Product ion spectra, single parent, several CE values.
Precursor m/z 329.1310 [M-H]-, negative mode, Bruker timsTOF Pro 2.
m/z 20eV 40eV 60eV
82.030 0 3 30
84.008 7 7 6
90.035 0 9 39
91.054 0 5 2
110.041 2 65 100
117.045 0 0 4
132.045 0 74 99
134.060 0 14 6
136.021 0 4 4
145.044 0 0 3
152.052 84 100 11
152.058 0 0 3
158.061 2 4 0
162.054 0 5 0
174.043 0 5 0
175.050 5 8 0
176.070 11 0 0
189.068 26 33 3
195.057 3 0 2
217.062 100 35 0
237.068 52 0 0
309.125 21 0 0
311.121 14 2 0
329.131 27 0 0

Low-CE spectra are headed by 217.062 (C11H9N2O3-); high-CE spectra are headed by 110.041 (C6H5FN-).
- Exercise: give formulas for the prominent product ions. 311.121 C18H16FN2O2-, 309.125 C18H17N2O3-, 237.068 C11H10FN2O3-, 217.062 C11H9N2O3-, 176.070 C10H10NO2-, 152.052 C8H7FNO-, 134.060 C8H8NO-, 132.045 C8H6NO-
- Suggest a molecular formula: C18H19FN2O3
- 2D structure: CC(=O)Nc1ccc(F)c(C(=O)NCC(O)Cc2ccccc2)c1
